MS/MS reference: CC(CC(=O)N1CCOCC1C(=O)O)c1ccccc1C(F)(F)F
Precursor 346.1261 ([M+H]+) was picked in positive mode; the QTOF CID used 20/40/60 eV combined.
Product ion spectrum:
**> 30 %** 86.0614 [C4H8NO+],132.0666 [C5H10NO3+],133.0457,153.0521,159.0427 [C8H6F3+],173.0580 [C9H8F3+],326.1204 [C16H18F2NO4+]
**5–30 %** 127.0555,131.0502,146.0537,147.0613,167.0678,187.0738 [C10H10F3+],193.0669,215.0693,346.1266 [C16H19F3NO4+]
CCS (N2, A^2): 170.5
